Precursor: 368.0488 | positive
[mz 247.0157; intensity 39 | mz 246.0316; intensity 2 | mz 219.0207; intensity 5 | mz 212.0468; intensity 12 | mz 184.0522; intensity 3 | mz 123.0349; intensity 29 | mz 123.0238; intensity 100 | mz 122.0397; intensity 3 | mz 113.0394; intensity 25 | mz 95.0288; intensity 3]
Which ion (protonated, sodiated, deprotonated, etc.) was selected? [M+H]+
Formula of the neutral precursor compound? C20H11ClFNO3
Main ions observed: 123.0238 C7H4FO+
Which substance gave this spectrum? N-(5-chloro-9-oxo-9H-xanthen-3-yl)-3-fluorobenzamide
Identify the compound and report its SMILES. O=C(Nc1ccc2c(=O)c3cccc(Cl)c3oc2c1)c1cccc(F)c1
Which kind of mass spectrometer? Orbitrap ID-X
Energy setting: NCE 60
